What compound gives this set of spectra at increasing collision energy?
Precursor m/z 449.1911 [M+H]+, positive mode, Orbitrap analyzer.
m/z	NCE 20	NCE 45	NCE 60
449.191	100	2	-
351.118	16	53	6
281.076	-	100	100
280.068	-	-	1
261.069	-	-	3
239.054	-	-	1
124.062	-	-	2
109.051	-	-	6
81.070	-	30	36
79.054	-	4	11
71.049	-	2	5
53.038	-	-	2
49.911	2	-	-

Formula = C21H23F3N6O2
Class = Purines and purine derivatives
Smiles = c12cnc(NC3CCC(O)CC3)nc1n(C1CCOC1)c(Nc1c(F)cc(F)cc1F)n2
Name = Tanzisertib
